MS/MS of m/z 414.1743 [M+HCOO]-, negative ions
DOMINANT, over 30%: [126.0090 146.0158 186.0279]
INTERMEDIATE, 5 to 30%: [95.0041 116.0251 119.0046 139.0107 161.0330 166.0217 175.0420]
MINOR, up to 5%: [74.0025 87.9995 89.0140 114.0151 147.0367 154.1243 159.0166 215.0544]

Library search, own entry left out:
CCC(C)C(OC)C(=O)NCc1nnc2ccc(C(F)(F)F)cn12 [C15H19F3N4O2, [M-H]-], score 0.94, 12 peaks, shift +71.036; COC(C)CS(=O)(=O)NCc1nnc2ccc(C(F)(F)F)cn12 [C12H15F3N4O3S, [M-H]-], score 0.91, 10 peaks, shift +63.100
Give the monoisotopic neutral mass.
369.1776
From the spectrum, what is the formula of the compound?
C17H22F3N5O
Please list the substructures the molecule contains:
urea, pyridine, trifluoromethyl
Structural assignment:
CCCC1(CNC(=O)NCc2nnc3ccc(C(F)(F)F)cn23)CCC1
What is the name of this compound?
3-[(1-propylcyclobutyl)methyl]-1-{[6-(trifluoromethyl)-[1,2,4]triazolo[4,3-a]pyridin-3-yl]methyl}urea
Which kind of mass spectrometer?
Bruker timsTOF Pro 2
Which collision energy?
60 eV
CCS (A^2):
191.9
